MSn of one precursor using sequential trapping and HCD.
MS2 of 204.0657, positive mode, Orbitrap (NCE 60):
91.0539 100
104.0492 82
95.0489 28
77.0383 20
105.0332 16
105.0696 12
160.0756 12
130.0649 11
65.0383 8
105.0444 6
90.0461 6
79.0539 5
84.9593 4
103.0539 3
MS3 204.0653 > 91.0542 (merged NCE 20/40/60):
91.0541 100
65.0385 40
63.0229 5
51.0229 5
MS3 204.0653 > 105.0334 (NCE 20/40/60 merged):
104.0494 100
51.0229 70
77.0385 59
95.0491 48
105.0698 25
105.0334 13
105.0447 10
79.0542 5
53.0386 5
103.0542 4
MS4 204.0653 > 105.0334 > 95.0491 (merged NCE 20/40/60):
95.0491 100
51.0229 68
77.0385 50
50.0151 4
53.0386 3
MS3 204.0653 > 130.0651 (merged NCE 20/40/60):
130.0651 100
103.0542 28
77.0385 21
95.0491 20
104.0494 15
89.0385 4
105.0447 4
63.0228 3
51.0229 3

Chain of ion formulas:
C11H10NO3+ -(C2H2O3)-> C9H8N+
ADDUCT: [M+H]+
FORMULA: C11H9NO3
SMILES: Cc1nc(-c2ccccc2)oc1C(=O)O
